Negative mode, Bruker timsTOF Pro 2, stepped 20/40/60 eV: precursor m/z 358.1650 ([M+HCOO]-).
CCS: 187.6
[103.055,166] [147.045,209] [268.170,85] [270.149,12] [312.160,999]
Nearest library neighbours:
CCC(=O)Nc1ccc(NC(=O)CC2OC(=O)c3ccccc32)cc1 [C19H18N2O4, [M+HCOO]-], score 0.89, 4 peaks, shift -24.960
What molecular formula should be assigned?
C19H23NO3
Neutral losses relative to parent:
CH2O2 (formic acid from the adduct) to 312.160
Proposed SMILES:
CC(NC(=O)CC1OC(=O)c2ccccc21)C1CC2CCC1C2
